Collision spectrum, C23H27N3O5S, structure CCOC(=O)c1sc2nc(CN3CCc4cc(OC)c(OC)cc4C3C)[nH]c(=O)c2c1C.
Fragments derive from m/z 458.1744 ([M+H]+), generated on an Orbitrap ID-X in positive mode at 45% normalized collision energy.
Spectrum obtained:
- S [above 30% of base peak]: 280.0752 [C12H14N3O3S+], 251.0486 [C11H11N2O3S+], 220.1333 [C13H18NO2+], 207.1253 [C12H17NO2+], 191.1064 [C12H15O2+], 165.0906 [C10H13O2+]
- M [5-30%]: 269.0593, 193.1220 [C12H17O2+], 192.1016 [C11H14NO2+], 190.0987, 179.1067 [C11H15O2+], 178.0986, 176.0829, 160.0881
- W [below 5%]: 252.0438 [C10H10N3O3S+], 150.0673
